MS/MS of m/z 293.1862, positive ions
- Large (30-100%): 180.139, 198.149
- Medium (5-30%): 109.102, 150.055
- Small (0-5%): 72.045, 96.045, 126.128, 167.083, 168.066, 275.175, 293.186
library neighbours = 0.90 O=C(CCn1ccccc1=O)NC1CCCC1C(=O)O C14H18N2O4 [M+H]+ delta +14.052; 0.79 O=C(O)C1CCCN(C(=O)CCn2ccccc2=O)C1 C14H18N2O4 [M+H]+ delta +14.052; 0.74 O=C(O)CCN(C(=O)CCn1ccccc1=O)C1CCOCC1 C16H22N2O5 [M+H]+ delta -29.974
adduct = [M+H]+
formula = C16H24N2O3
name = N-[1-(hydroxymethyl)-2,2-dimethylcyclopentyl]-3-(2-oxo-1,2-dihydropyridin-1-yl)propanamide
smiles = CC1(C)CCCC1(CO)NC(=O)CCn1ccccc1=O
instrument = Bruker timsTOF Pro 2
collision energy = 20 eV
ccs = 170.5
